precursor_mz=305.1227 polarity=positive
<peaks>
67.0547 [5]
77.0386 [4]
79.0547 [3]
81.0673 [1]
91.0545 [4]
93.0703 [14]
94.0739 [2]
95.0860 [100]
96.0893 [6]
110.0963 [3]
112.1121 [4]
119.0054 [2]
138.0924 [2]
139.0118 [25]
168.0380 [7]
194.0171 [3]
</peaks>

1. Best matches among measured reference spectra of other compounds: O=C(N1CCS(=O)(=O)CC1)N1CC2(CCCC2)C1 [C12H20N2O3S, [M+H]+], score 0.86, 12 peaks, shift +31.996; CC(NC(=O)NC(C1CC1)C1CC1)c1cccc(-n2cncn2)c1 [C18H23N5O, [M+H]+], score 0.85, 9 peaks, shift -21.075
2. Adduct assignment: [M+H]+
3. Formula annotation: C12H15F3N4O2
4. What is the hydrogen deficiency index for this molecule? 6
5. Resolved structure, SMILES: O=C(NCc1nc(C(F)(F)F)no1)NC1CCC=CCC1
6. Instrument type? Bruker timsTOF Pro 2
7. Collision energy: 40 eV
8. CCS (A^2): 168.5
